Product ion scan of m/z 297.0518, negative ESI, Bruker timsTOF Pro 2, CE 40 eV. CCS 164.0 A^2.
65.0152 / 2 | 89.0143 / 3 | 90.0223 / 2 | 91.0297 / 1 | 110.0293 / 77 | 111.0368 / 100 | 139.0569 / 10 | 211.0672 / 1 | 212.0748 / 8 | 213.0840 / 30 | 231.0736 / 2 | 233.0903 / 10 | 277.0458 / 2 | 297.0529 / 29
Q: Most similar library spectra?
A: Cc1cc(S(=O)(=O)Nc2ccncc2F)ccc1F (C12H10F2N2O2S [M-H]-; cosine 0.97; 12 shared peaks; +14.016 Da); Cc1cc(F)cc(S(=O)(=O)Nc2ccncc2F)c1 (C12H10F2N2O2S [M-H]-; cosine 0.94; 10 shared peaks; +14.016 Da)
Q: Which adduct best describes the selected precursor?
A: [M-H]-
Q: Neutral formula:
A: C13H12F2N2O2S
Q: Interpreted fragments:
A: 111.0368 C5H4FN2-
Q: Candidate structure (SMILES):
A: Cc1cc(S(=O)(=O)Nc2ccncc2F)cc(C)c1F
Q: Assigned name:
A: 4-fluoro-N-(3-fluoropyridin-4-yl)-3,5-dimethylbenzene-1-sulfonamide
